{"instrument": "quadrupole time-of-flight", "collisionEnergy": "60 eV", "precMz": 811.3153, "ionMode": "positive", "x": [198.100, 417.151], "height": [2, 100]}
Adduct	[2M+Na]+
Formula	C19H21F3N4O2
Precursor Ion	C38H42F6N8NaO4+
Smiles	CCc1c(NC(=O)NCC23CC(CO2)C3)cnn1-c1cccc(C(F)(F)F)c1
Name	1-{5-ethyl-1-[3-(trifluoromethyl)phenyl]-1H-pyrazol-4-yl}-3-({2-oxabicyclo[2.1.1]hexan-1-yl}methyl)urea
